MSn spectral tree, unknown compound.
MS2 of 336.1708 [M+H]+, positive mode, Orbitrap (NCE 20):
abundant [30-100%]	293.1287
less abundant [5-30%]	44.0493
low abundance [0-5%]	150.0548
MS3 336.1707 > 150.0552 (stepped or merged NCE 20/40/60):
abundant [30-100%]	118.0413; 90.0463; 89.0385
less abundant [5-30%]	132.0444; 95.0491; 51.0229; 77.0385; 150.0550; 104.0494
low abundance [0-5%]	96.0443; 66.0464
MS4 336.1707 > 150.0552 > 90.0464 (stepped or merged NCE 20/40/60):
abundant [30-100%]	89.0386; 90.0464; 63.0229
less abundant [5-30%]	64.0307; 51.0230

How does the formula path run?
C20H22N3O2+ -(C12H14N2)-> C8H8NO2+ -(CH2NO2)-> C7H6+
1. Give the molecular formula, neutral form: C20H21N3O2
2. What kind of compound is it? Organoheterocyclic compounds > Indoles and derivatives > N-alkylindoles
3. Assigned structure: CN1CCc2c(c3ccccc3n2Cc2ccc(C(=O)NO)cc2)C1
4. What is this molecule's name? Tubastatin A
